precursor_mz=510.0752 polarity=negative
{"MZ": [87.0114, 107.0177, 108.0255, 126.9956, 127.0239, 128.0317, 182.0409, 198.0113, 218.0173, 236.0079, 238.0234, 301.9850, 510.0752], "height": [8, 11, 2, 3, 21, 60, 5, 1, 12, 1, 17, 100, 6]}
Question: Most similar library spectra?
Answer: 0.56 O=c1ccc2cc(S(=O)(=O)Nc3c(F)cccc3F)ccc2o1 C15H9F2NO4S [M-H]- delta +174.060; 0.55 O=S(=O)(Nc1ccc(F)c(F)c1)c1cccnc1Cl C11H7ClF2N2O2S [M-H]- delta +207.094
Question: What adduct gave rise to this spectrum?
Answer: [M-H]-
Question: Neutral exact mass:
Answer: 511.0832
Question: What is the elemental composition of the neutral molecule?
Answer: C24H21ClF3NO4S
Question: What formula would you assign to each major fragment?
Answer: 128.0317 C6H4F2N-
Question: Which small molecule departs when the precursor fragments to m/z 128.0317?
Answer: C18H16ClFO4S
Question: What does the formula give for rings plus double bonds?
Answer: 13
Question: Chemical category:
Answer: Benzenoids > Benzene and substituted derivatives > Sulfanilides
Question: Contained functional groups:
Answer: carboxylic acid, aniline nitrogen, sulfonamide, benzene ring, aryl fluoride, aryl chloride
Question: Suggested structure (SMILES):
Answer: Fc1ccc(C(C)N(c2cc(F)ccc2F)S(=O)(=O)c2ccc(Cl)cc2)c(CCCC(=O)O)c1
Question: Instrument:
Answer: Orbitrap ID-X, MSn scans merged into one pseudo-MS2
Question: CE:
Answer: stepped or merged NCE 15/20/40/60
